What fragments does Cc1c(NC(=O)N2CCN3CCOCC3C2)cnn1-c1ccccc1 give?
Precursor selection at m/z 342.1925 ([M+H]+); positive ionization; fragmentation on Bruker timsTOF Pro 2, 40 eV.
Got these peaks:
130.066 6
143.119 24
145.077 4
157.077 15
172.088 8
173.072 3
200.083 100
Collision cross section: 190.7
